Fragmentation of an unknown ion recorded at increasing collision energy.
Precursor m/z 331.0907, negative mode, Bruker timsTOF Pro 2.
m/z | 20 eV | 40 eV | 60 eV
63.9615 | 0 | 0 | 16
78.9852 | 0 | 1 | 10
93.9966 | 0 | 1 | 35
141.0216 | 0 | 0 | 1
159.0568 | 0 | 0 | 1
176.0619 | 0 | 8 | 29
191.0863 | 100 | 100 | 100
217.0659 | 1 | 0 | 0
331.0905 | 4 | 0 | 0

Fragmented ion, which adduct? [M-H]-
Assigned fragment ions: 191.0863 C7H15N2O2S-; 176.0619 C6H12N2O2S-; 93.9966 CH4NO2S-; 78.9852 CH3O2S-; 63.9615 O2S-
Which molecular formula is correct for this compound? C12H20N4O3S2
Q: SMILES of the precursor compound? CS(=O)(=O)NC1CCCCC1NC(=O)NCc1nccs1
